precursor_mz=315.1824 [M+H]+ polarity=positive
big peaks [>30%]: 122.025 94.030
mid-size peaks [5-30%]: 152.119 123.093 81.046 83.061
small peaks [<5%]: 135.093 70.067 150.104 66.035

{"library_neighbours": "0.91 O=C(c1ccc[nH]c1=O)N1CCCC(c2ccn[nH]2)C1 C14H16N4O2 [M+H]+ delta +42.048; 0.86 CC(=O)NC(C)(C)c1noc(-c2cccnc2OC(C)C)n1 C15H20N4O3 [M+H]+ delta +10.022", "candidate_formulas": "C14H23FN4O3 (-0.9 ppm), C17H22N4O2 (+2.7 ppm), C10H27FN6S2 (+9.1 ppm); 27 CHNOPSFCl formulas within 10 ppm", "formula": "C17H22N4O2", "fragments": "152.119 C8H14N3+; 122.025 C6H4NO2+; 94.030 C5H4NO+", "smiles": "CC(C)Oc1ccc(C(=O)N2CCCC(c3ccn[nH]3)C2)cn1", "name": "2-(propan-2-yloxy)-5-[3-(1H-pyrazol-5-yl)piperidine-1-carbonyl]pyridine", "instrument": "Bruker timsTOF Pro 2", "collision_energy": "60 eV", "ccs": "180.1"}
